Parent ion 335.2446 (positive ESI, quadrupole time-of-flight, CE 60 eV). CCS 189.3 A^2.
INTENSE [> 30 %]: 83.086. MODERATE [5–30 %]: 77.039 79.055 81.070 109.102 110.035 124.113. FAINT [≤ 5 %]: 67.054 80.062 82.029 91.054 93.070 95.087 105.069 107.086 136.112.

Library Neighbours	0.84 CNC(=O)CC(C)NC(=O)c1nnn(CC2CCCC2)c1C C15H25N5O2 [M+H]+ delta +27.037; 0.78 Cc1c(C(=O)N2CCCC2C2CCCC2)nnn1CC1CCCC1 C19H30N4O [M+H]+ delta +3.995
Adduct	[M+H]+
Candidate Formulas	C18H30N4O2 (+1.3 ppm), C16H35N2O3P (-3.6 ppm), C14H26N10 (+9.4 ppm); 14 CHNOPSFCl formulas within 10 ppm
Formula	C18H30N4O2
Precursor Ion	C18H31N4O2+
Fragments	110.035 C4H4N3O+; 109.102 C8H13+; 83.086 C6H11+; 81.070 C6H9+; 79.055 C6H7+
Smiles	C1(Cn2nnc(C(=O)NC(C3CC3)C(C)(C)CO)c2C)CCCC1
